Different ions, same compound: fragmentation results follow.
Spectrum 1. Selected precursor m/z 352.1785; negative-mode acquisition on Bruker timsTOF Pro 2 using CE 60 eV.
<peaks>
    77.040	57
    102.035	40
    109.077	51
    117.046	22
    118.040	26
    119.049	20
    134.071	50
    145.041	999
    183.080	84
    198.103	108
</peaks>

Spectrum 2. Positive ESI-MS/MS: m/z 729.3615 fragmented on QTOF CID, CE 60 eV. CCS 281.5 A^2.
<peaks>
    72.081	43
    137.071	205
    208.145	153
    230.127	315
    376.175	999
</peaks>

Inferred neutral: 353.1858 from 352.1785 as [M-H]-, 353.1861 from 729.3615 as [2M+Na]+
1. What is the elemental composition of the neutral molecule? C19H23N5O2
2. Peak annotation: from the [M-H]- precursor, 198.103 C12H12N3-; 109.077 C6H9N2-; 102.035 C7H4N-; 77.040 C6H5-
3. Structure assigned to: N-(2-{5-[5-(propan-2-yl)-1H-pyrazol-3-yl]-1,2,4-oxadiazol-3-yl}butan-2-yl)benzamide
4. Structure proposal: CCC(C)(NC(=O)c1ccccc1)c1noc(-c2cc(C(C)C)[nH]n2)n1
